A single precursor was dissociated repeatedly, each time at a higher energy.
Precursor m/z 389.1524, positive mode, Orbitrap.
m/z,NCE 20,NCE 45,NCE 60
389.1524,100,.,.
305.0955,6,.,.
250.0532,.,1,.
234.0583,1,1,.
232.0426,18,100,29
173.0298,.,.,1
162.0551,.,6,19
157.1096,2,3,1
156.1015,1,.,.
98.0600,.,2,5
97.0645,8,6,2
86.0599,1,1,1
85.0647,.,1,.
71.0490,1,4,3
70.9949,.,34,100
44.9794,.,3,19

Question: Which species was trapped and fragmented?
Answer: [M+H]+
Question: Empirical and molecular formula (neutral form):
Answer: C20H24N2O4S
Question: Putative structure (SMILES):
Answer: COC(=O)c1ccc(-c2nc(CN3CCOC(C4CCCO4)C3)cs2)cc1
